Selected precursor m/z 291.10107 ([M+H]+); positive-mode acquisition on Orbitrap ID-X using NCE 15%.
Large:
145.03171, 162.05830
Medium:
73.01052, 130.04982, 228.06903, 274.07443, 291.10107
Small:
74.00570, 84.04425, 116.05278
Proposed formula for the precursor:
C11H19N2O5S+
Major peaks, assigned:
274.07443 C11H16NO5S+, 228.06903 C10H14NO3S+, 162.05830 C6H12NO2S+, 145.03171 C6H9O2S+, 130.04982 C5H8NO3+, 84.04425 C4H6NO+, 73.01052 C3H5S+
Neutral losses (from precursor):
H3N (ammonia) to 274.07443; C5H7NO3 (pyroglutamic acid) to 162.05830
Neutral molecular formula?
C11H18N2O5S
RDBE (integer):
4
Present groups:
carboxylic acid; amide; primary amine; thioether
Suggested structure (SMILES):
C=CCSCC(NC(=O)CCC(N)C(=O)O)C(=O)O
What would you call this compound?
gamma-Glutamyl-S-allylcysteine
